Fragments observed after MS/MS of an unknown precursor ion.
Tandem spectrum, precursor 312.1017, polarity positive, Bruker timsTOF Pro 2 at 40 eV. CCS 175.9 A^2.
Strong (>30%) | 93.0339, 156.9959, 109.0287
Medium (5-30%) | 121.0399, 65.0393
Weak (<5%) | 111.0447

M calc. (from [M+H]+): 312.1017 - 1.0073 = 311.0944 Da
49 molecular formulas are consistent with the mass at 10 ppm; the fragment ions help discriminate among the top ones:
C11H11F2N7O2 +0.6 ppm, 100%
C12H15FN5O2P -1.0 ppm, 100%
C13H17N3O4S +1.4 ppm, 100%
C13H15ClFN5O -1.6 ppm, 100%
C8H12F3N7O3 -3.0 ppm, 100%
In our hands C13H17N3O4S and C11H11F2N7O2 covered the product ions equally; we went with C13H17N3O4S (+1.4 ppm, RDBE 7).
Peak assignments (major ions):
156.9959 C6H5O3S+, loss of C7H13N3O
93.0339 C6H5O+, loss of C7H13N3O3S
65.0393 C5H5+, loss of C8H13N3O4S
Substructure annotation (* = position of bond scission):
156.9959 *Oc1ccc(S(*)(=O)=O)cc1
93.0339 *Oc1ccc(*)cc1
All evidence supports C13H17N3O4S with the connectivity O(c1ccc(S(=O)(=O)Nc2nnc(CC)o2)cc1)C(C)C.
